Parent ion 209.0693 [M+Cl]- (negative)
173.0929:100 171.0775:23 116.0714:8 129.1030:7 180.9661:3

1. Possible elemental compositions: C7H14N2O3 (-3.1 ppm)
2. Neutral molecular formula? C7H14N2O3
3. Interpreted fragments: 173.0929 C7H13N2O3-, 129.1030 C6H13N2O-, 116.0714 C5H10NO2-
4. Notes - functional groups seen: carboxylic acid, amide, primary amine
5. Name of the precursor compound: Glycyl-L-valine
6. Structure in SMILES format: CC(C)C(NC(=O)CN)C(=O)O
7. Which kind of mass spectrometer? Orbitrap ID-X
8. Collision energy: NCE 20%
